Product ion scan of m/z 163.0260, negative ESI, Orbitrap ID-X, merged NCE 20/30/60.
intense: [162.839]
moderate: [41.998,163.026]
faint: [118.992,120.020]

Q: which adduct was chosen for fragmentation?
[M-H]-
Possible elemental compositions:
C6H4N4O2 (-0.9 ppm), C6H12OS2 (+1.9 ppm)
Elemental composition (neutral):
C6H4N4O2
What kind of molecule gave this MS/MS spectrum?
Pteridines and derivatives
Compound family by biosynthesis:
Alkaloids / Pseudoalkaloids
Functional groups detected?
pyrimidine
Deduced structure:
O=c1[nH]c(=O)c2nccnc2[nH]1
So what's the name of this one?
Lumazine
Where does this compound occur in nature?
Formica polyctena
